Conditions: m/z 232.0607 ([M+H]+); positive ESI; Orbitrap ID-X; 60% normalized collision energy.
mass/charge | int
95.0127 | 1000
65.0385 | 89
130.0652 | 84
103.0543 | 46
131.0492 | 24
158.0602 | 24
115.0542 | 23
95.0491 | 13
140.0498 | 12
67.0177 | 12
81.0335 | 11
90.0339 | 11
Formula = C12H9NO4
Fragments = 95.0127 C5H3O2+
Smiles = O=C(O)c1cccc(NC(=O)c2ccco2)c1
Name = 3-(furan-2-amido)benzoic acid
